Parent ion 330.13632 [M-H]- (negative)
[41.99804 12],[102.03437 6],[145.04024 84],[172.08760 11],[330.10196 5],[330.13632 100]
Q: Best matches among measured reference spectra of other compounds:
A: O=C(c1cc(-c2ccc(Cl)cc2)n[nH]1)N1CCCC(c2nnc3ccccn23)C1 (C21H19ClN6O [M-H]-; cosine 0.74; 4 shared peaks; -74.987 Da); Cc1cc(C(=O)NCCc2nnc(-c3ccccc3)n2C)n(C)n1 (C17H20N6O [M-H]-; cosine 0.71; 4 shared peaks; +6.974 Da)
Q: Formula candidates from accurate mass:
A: C19H17N5O (+0.9 ppm), C9H23F2N7S2 (+3.5 ppm), C17H22N3O2P (-4.1 ppm); 24 CHNOPSFCl formulas within 5 ppm
Q: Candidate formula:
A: C19H17N5O
Q: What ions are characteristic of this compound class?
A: 41.99804 = cyanate
Q: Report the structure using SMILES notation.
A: Cn1c(CCNC(=O)c2cccc(C#N)c2)nnc1-c1ccccc1
Q: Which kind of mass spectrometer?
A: Orbitrap ID-X
Q: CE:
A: NCE 20%
